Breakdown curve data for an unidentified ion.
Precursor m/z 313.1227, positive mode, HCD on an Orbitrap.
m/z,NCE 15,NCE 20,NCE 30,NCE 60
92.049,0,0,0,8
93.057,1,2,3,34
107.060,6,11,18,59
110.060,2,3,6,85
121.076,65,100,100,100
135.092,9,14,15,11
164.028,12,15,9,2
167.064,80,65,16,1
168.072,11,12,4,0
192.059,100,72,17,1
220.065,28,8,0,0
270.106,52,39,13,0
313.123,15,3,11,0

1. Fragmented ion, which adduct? [M+H]+
2. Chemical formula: C15H16N6S
3. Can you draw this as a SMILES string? c1ccc(-n2nnnc2SCCNCc2ccccn2)cc1
